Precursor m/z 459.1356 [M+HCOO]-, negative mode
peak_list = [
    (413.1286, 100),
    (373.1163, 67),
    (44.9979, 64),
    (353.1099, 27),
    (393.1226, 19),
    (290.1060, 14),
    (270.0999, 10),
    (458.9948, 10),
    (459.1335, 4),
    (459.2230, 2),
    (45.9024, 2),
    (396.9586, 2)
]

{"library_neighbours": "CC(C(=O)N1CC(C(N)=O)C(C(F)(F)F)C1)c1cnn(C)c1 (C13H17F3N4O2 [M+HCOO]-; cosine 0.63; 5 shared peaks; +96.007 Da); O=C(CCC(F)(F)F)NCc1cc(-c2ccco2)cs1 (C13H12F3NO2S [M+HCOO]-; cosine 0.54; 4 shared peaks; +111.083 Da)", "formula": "C17H20F6N2O3", "fragments": "413.1286 C17H19F6N2O3-; 373.1163 C17H17F4N2O3-; 353.1099 C15H15F6N2O-", "class": "Benzene and substituted derivatives / Benzoic acids and derivatives", "smiles": "O=C(NCC1CCCCN1)c1cc(OCC(F)(F)F)ccc1OCC(F)(F)F", "name": "flecainide", "instrument": "Orbitrap ID-X", "collision_energy": "NCE 15"}
